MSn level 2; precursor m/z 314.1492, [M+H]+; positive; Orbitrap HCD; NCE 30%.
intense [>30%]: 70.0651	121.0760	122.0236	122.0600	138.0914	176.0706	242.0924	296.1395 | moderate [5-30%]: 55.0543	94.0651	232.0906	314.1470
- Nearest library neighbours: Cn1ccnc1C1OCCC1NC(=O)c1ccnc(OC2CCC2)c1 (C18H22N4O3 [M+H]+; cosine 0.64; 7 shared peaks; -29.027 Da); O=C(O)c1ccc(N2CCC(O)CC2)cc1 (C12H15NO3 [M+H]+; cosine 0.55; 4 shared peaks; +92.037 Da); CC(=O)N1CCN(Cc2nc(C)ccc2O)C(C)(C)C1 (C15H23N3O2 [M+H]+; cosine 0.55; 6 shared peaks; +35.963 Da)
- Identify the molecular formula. C17H19N3O3
- Give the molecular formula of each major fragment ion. 296.1395 C17H18N3O2+; 242.0924 C13H12N3O2+; 176.0706 C10H10NO2+; 122.0600 C7H8NO+; 122.0236 C6H4NO2+; 121.0760 C7H9N2+; 94.0651 C6H8N+; 55.0543 C4H7+
- Canonical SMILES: O=C(NCC(O)c1ccccn1)c1ccnc(OCC2CC2)c1
